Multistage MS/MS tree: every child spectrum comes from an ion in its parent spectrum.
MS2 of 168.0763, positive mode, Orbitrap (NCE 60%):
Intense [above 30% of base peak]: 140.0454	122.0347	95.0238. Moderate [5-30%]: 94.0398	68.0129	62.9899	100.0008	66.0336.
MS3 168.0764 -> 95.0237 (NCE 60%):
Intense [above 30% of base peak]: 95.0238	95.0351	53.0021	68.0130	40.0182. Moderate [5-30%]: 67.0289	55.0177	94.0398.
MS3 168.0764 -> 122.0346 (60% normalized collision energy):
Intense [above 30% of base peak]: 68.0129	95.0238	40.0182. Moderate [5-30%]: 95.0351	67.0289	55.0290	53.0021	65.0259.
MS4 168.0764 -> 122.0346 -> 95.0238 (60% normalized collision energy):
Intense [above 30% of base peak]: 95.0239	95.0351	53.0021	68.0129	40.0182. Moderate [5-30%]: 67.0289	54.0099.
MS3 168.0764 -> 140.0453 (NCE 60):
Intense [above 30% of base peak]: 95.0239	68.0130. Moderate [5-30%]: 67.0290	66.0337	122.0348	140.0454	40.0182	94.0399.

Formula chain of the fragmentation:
C7H10N3O2+ -(C3H7NO)-> C4H3N2O+
C7H10N3O2+ -(C2H6O)-> C5H4N3O+ -(CHN)-> C4H3N2O+
C7H10N3O2+ -(C2H4)-> C5H6N3O2+
1. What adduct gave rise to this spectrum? [M+H]+
2. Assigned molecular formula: C7H9N3O2
3. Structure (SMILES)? O=C(O)c1cnn2c1NCCC2
4. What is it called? 4H,5H,6H,7H-pyrazolo[1,5-a]pyrimidine-3-carboxylic acid
